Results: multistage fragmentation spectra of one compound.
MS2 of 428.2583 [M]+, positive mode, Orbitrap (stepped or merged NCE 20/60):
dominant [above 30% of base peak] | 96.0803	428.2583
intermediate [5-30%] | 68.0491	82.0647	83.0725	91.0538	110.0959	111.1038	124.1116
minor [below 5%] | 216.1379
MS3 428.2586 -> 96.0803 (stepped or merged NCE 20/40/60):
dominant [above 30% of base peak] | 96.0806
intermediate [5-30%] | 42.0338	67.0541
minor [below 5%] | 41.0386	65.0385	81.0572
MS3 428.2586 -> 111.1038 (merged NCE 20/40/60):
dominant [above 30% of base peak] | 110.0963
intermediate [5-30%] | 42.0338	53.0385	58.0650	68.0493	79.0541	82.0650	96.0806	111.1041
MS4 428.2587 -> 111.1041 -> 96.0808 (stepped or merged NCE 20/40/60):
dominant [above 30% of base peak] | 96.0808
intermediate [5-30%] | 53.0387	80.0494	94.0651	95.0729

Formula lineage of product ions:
C29H34NO2+ -(C22H21O2)-> C7H13N+ -(CH3)-> C6H10N+
State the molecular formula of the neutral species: C29H34NO2+
Can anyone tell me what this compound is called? Umeclidinium
In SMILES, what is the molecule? OC(c1ccccc1)(c1ccccc1)C12CC[N+](CCOCc3ccccc3)(CC1)CC2
